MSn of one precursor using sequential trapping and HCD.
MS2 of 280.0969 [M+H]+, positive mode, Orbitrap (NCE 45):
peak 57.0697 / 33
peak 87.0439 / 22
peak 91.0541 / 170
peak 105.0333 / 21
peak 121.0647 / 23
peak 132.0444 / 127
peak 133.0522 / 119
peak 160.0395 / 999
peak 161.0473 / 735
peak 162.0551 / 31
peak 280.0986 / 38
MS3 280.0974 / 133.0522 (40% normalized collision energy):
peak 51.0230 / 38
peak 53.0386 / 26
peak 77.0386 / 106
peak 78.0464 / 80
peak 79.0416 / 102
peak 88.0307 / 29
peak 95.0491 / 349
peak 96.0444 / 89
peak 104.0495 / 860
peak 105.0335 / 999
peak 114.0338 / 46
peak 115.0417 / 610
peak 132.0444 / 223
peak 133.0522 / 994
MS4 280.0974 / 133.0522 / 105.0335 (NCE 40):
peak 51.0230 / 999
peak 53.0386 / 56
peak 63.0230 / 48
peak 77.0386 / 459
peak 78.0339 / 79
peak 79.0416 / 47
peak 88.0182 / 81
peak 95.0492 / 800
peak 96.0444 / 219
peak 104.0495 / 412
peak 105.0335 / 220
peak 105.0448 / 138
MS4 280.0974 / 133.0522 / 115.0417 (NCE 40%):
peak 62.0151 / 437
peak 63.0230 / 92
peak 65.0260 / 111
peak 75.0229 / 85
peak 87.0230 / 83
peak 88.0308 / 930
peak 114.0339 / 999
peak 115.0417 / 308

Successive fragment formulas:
C17H14NO3+, minus C9H7O2 gives C8H7NO+, minus CH2N gives C7H5O+
C17H14NO3+, minus C9H7O2 gives C8H7NO+, minus H2O gives C8H5N+
Formula: C17H13NO3
Class: Organic oxygen compounds > Organooxygen compounds > Carbonyl compounds
Smiles: c1(OCC(=O)c2ccccc2)cccc2c(=O)[nH]ccc12
